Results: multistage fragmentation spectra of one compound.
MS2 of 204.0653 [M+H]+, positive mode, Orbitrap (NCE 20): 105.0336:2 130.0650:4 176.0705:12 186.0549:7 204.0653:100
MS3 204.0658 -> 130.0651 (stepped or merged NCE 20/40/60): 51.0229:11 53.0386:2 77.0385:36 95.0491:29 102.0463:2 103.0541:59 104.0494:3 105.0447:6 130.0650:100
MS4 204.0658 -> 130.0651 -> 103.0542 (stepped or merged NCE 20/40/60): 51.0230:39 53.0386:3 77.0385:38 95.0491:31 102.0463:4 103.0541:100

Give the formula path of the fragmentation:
C11H10NO3+ -(C2H2O3)-> C9H8N+ -(CHN)-> C8H7+
formula	C11H9NO3
smiles	Cc1nc(C(=O)O)c(-c2ccccc2)o1
